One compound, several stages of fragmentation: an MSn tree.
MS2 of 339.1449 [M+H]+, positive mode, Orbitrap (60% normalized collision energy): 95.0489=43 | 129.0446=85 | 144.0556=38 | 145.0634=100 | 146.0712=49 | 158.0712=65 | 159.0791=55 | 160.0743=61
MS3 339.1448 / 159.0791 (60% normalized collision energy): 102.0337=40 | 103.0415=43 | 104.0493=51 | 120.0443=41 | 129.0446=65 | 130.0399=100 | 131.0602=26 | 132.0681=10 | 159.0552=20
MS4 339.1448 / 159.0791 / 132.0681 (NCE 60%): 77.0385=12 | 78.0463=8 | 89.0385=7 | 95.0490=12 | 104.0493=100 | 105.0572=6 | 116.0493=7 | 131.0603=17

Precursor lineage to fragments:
C18H19N4O3+, minus C9H10NO3 gives C9H9N3+, minus CHN gives C8H8N2+
FORMULA	C18H18N4O3
SMILES	CCOc1ccccc1OCC(=O)NN=C1N=C(N)c2ccccc21
